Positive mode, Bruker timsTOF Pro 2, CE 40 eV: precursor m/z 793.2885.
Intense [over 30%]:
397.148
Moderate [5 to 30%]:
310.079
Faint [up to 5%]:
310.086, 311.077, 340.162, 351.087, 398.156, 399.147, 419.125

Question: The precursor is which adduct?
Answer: [2M+H]+
Question: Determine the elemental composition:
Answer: C18H19F3N4O3
Question: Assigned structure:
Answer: FC(F)(F)c1n[nH]c(C)c1C(=O)Nc1ccc(C)c(C(=O)N2CCOCC2)c1
